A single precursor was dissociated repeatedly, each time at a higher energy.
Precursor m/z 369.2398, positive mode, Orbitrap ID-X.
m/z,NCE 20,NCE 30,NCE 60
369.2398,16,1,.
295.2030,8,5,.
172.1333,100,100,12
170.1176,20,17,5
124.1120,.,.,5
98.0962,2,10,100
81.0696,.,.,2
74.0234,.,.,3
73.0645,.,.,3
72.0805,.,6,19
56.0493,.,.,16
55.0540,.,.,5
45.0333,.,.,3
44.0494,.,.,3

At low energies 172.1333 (C9H18NO2+) dominates the spectrum; 98.0962 (C6H12N+) does so at high energies.
- Ionization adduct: [M+H]+
- Which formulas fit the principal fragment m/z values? 172.1333 C9H18NO2+, 170.1176 C9H16NO2+, 98.0962 C6H12N+, 72.0805 C4H10N+, 56.0493 C3H6N+
- What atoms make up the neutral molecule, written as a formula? C19H32N2O5
- Proposed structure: CCCC(NC(C)C(=O)N1C(C(=O)O)CC2CCCCC21)C(=O)OCC
- Name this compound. Perindopril
